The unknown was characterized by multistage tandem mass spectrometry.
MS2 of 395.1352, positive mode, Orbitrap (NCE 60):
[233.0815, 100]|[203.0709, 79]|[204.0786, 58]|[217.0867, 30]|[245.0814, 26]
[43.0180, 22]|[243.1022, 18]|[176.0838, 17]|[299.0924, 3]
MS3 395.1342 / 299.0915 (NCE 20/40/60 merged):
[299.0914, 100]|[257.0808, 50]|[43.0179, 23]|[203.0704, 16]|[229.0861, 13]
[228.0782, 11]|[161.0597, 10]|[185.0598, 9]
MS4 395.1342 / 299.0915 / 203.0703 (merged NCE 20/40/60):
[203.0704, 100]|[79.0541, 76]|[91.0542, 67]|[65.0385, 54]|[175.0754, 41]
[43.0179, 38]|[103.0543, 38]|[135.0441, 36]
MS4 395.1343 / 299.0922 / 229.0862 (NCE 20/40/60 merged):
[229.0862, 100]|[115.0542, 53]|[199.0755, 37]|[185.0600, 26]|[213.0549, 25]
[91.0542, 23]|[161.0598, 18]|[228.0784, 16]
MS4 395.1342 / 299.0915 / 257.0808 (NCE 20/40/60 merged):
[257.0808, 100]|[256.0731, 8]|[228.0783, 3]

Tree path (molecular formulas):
C19H23O9+, minus C2H8O4 gives C17H15O5+, minus C5H4O2 gives C12H11O3+
C19H23O9+, minus C2H8O4 gives C17H15O5+, minus C3H2O2 gives C14H13O3+
C19H23O9+, minus C2H8O4 gives C17H15O5+, minus C2H2O gives C15H13O4+
{"adduct": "[M+H]+", "formula": "C19H22O9", "smiles": "C1(CO)OC(c2c(O)cc(C)c3c(=O)cc(CC(C)=O)oc23)C(O)C(O)C1O", "name": "Aloeresin B", "reported_from": "Aloe vera, Aloe ferox, Aloe arborescens, Aloe africana and 25 more"}
